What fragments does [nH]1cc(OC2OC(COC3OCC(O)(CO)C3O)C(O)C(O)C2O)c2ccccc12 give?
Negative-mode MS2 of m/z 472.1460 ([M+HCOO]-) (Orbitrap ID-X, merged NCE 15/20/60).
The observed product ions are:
44.9978/3 [CHO2-]  59.0135/53 [C2H3O2-]  69.0343/5 [C4H5O-]  71.0135/39 [C3H3O2-]  73.0292/10 [C3H5O2-]  85.0292/6 [C4H5O2-]  89.0242/16 [C3H5O3-]  97.0292/8 [C5H5O2-]  99.0085/7 [C4H3O3-]  101.0242/6 [C4H5O3-]  115.0397/5 [C5H7O3-]  125.0241/11 [C6H5O3-]  131.0347/5 [C5H7O4-]  131.0373/12 [C8H5NO-]  132.0452/19 [C8H6NO-]  149.0454/6 [C5H9O5-]  191.0556/4 [C7H11O6-]  233.0657/11 [C9H13O7-]  293.0862/60 [C11H17O9-]  426.1381/100 [C19H24NO10-]
